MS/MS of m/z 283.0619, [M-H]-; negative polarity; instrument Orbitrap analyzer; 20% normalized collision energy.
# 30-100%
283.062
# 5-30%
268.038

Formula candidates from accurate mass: C7H14F2N6S2 (+0.8 ppm), C16H12O5 (+2.5 ppm), C14H14F2O2S (+3.2 ppm); 20 CHNOPSFCl formulas within 5 ppm
What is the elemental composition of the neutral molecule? C16H12O5
What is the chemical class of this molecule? Phenylpropanoids and polyketides / Isoflavonoids
Biosynthetic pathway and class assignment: Shikimates and Phenylpropanoids / Isoflavonoids / Isoflavones
Can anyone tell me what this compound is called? 3'-Methoxydaidzein
Structure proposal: O(C)c1cc(-c2coc3cc(O)ccc3c2=O)ccc1O
Producer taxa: Dalbergia odorifera, Tephrosia purpurea, Tephrosia pumila, Tephrosia cinerea and 3 more
